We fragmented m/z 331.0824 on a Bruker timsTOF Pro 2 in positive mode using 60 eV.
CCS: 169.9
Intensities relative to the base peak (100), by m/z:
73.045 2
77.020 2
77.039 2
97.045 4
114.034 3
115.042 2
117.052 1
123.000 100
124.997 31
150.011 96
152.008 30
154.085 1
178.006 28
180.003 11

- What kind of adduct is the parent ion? [M+H]+
- Molecular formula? C15H14ClF3N2O
- Write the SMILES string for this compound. c1cccc2c(Cl)c(C(=O)N3CC(CCC(F)(F)F)C3)[nH]c12
